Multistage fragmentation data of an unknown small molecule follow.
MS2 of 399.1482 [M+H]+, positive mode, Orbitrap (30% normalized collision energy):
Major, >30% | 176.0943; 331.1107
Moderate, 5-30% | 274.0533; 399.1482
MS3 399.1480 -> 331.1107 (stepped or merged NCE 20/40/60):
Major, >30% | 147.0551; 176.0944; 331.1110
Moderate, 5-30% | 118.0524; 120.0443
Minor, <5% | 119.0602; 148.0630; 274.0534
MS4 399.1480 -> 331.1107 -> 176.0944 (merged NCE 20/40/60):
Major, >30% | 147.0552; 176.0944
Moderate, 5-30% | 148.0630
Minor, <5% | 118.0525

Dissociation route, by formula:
C20H23N4O3S+ -(C3H4N2)-> C17H19N2O3S+ -(C7H7O2S)-> C10H12N2O+
- Provide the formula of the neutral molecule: C20H22N4O3S
- Structure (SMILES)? Cc1ccc(S(=O)(=O)Nc2ccccc2C(=O)NCCCn2ccnc2)cc1
